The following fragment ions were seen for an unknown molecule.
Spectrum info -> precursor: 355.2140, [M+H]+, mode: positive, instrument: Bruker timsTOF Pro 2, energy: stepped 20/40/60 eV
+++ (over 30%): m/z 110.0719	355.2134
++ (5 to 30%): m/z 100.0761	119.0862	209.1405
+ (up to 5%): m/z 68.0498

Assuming [M+H]+, what neutral mass results? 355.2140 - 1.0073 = 354.2067 Da.
37 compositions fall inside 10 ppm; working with C20H26N4O2 (+3.2 ppm; RDBE 10).
Peak-by-peak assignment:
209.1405 C10H17N4O+, loss of C10H10O
119.0862 C9H11+, loss of C11H16N4O2
110.0719 C5H8N3+, loss of C15H19NO2
100.0761 C5H10NO+, loss of C15H17N3O
Portions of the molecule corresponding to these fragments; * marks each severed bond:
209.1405 *N1CC(OC)CC1c1nnc2n1CCC2
119.0862 *Cc1cc(C)ccc1C
110.0719 *c1nnc2n1CCC2
100.0761 *C1CC(OC)CN1*
Correct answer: C(C(=O)N1CC(OC)CC1c1nnc2n1CCC2)c1cc(C)ccc1C with formula C20H26N4O2
